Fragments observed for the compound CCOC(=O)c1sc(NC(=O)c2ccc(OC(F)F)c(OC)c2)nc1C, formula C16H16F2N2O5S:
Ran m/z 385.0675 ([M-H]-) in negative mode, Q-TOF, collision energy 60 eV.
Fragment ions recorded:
big peaks [> 30 %]: 107.0255, 137.9896 [C5H2N2OS-], 138.0124 [C7H3FO2-], 184.0310 [C7H8N2O2S-], 206.0123, 226.0204, 241.0435
mid-size peaks [5–30 %]: 221.0367
CCS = 194.5
